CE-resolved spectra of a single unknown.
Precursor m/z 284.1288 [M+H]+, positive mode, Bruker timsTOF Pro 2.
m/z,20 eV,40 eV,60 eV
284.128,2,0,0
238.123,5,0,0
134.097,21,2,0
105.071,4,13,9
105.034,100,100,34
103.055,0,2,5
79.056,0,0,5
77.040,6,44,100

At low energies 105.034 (C7H5O+) dominates the spectrum; 77.040 (C6H5+) does so at high energies.
{"fragments": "134.097 C9H12N+, 105.071 C8H9+, 105.034 C7H5O+, 77.040 C6H5+", "formula": "C17H17NO3", "smiles": "O=C(O)CN(CCc1ccccc1)C(=O)c1ccccc1"}
